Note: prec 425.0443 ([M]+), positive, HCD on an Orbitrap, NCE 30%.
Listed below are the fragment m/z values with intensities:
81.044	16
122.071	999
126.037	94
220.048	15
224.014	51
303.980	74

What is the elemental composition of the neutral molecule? C12H19N4O7P2S+. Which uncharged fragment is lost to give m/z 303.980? C6H7N3. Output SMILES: Cc1ncc(C[n+]2csc(CCOP(=O)(O)OP(=O)(O)O)c2C)c(N)n1. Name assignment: thiamine diphosphate.
